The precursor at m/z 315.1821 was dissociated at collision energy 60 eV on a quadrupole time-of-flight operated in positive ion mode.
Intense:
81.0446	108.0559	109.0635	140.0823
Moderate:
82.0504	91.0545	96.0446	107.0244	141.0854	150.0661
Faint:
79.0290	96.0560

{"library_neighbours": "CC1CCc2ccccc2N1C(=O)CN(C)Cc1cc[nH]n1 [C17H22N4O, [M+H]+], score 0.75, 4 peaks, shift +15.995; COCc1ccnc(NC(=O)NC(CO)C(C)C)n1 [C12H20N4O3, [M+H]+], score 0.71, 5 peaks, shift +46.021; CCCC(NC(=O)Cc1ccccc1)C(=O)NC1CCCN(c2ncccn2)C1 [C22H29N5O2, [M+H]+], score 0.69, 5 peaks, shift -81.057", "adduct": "[M+H]+", "formula": "C17H22N4O2", "precursor_ion": "C17H23N4O2+", "diagnostic_ions": "91.0545 = benzyl/tropylium", "groups": "methoxy; urea; benzene ring; pyrimidine", "smiles": "COCc1cc(NC(=O)NC(C)CCc2ccccc2)ncn1", "name": "3-[6-(methoxymethyl)pyrimidin-4-yl]-1-(4-phenylbutan-2-yl)urea"}
